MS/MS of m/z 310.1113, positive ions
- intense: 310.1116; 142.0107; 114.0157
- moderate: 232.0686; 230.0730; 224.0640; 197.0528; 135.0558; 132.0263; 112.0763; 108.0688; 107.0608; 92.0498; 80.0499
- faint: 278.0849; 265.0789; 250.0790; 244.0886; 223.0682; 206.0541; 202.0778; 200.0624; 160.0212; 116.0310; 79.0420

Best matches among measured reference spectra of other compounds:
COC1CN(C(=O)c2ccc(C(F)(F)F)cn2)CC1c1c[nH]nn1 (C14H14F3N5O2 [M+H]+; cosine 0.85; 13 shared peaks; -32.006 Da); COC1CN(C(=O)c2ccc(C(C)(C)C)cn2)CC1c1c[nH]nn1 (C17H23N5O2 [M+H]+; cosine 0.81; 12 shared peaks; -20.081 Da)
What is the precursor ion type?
[M+H]+
Top-ranked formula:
C13H13F2N5O2
Tentative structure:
COC1CN(C(=O)c2ncc(F)cc2F)CC1c1c[nH]nn1
Instrument:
Bruker timsTOF Pro 2
Which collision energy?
20/40/60 eV combined
Collision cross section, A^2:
163.2
